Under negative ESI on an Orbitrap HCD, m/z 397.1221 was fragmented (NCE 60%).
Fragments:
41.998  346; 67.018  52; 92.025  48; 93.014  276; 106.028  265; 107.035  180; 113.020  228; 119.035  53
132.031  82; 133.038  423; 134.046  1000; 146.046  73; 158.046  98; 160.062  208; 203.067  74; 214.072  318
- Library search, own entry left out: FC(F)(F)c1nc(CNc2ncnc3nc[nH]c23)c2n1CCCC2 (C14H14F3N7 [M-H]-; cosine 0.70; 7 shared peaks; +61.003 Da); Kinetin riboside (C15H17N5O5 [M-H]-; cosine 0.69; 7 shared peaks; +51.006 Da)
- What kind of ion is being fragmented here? [M-H]-
- Formula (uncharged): C19H16F2N6O2
- Inferred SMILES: O=C(NCCn1ncc2c(NCc3ccco3)ncnc21)c1ccc(F)cc1F
- Compound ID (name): 2,4-difluoro-N-(2-(4-((furan-2-ylmethyl)amino)-1H-pyrazolo(3,4-d)pyrimidin-1-yl)ethyl)benzamide
